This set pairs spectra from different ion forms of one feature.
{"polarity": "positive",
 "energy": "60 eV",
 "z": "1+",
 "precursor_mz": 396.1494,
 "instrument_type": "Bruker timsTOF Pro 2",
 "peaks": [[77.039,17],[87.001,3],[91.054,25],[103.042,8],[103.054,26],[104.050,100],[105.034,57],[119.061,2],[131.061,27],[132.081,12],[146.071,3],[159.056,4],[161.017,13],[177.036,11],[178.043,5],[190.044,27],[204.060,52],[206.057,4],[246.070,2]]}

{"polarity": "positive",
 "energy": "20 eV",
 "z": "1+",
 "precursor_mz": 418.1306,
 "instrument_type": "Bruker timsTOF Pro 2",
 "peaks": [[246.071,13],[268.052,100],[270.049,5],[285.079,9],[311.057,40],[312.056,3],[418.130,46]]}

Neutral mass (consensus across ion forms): 395.1421 from 396.1494 as [M+H]+; 395.1414 from 418.1306 as [M+Na]+
{"formula": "C20H21N5O2S", "fragments": "from the [M+H]+ precursor, 204.060 C10H10N3S+; 190.044 C9H8N3S+; 131.061 C8H7N2+; 104.050 C7H6N+; 91.054 C7H7+", "smiles": "CCn1c(SCC(=O)NC(=O)NCc2ccccc2)nnc1-c1ccccc1"}
